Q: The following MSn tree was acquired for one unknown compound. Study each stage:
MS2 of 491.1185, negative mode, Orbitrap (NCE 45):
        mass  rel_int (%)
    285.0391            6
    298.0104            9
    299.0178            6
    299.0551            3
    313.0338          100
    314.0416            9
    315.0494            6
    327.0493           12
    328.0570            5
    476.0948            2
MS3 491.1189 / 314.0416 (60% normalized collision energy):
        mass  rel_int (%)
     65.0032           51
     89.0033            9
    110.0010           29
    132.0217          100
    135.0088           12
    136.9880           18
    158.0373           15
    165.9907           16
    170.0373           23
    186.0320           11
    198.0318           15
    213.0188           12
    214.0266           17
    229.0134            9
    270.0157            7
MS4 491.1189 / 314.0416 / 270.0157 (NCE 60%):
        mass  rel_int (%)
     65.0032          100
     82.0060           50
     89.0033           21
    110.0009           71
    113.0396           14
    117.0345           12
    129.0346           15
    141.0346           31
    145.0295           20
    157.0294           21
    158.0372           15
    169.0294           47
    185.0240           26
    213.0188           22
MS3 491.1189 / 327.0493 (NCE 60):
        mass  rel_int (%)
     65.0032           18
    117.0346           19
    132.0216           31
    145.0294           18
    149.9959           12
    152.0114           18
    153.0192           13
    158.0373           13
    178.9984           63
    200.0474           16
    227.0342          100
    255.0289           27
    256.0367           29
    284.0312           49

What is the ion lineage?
C23H23O12-, minus C7H13O5 gives C16H10O7-, minus C2H4O gives C14H6O6-
C23H23O12-, minus C6H12O5 gives C17H11O7-
What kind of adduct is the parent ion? [M-H]-
Based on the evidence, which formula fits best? C23H24O12
Which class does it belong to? Phenylpropanoids and polyketides > Flavonoids > Flavonoid glycosides
NP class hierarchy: Shikimates and Phenylpropanoids; Flavonoids
Report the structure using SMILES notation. COc1cc(-c2cc(=O)c3c(O)c(OC)c(OC4OC(CO)C(O)C(O)C4O)cc3o2)ccc1O
What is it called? jaceoside
